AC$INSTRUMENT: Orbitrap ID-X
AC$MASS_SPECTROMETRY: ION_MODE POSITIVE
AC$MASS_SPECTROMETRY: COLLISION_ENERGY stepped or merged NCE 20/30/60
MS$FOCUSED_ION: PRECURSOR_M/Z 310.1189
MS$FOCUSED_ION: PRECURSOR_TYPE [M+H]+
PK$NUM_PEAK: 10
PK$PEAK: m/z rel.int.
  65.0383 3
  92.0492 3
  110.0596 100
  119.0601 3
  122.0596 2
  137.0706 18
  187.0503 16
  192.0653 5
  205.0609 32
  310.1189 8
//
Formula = C17H15N3O3
Smiles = COc1ccc(NC(=O)c2cnc3c(C)cccn3c2=O)cc1
Name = N-(4-methoxyphenyl)-9-methyl-4-oxo-4H-pyrido[1,2-a]pyrimidine-3-carboxamide
